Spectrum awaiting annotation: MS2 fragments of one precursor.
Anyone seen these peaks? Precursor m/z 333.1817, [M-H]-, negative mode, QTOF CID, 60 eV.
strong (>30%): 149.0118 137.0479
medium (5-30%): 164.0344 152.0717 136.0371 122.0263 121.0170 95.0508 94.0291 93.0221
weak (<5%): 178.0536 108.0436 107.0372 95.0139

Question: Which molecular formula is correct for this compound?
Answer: C18H26N2O4
Question: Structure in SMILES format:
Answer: COc1cc(NC(=O)CN2CCOC3CCCCC32)cc(OC)c1
